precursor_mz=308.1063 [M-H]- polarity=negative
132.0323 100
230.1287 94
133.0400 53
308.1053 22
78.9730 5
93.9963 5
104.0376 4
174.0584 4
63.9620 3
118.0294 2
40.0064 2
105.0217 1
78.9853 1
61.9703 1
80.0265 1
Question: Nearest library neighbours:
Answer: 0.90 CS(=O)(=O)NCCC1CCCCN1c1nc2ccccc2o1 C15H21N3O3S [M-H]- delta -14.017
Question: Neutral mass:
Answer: 309.1147
Question: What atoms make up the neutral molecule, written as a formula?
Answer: C14H19N3O3S
Question: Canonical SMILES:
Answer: CS(=O)(=O)N1CCC(CNc2nc3ccccc3o2)CC1
Question: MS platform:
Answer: Orbitrap ID-X, MSn scans merged into one pseudo-MS2
Question: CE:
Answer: merged NCE 20/30/40/60
